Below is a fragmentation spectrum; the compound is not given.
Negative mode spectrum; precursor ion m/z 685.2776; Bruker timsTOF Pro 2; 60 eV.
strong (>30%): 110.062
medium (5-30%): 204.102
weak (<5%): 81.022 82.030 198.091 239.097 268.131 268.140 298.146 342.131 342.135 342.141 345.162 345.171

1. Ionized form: [2M-H]-
2. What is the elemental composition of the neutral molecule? C19H21NO5
3. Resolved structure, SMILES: Cc1oc(CNC(=O)C2CCCOC2c2ccccc2)cc1C(=O)O
